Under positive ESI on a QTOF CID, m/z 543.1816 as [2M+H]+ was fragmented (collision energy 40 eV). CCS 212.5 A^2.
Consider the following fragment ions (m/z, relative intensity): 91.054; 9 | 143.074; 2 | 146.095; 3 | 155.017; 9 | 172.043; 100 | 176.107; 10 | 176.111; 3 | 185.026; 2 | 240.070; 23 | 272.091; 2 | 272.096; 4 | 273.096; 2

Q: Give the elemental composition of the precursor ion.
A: C24H35N2O8S2+
Q: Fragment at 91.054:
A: C7H7+
Q: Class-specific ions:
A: 91.054 = benzyl/tropylium
Q: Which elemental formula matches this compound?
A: C12H17NO4S
Q: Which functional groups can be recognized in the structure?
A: methoxy, sulfonamide, benzene ring
Q: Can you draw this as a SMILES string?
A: O=S(=O)(NC1CCOC1)c1cccc(COC)c1
Q: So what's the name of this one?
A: 3-(methoxymethyl)-N-(oxolan-3-yl)benzene-1-sulfonamide
